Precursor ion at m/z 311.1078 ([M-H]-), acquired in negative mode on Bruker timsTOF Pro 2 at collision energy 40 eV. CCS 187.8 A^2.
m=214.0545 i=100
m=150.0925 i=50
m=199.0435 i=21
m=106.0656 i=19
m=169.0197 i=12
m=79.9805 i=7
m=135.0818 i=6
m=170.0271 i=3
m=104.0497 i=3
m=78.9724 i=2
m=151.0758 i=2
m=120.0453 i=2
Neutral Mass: 312.1144
Formula: C14H20N2O4S
Fragments: 214.0545 C9H12NO3S-, 199.0435 C9H11O3S-, 169.0197 C7H7NO2S-
Smiles: S(=O)(=O)(NC1CC(=O)N(C)C1)c1cccc(COCC)c1
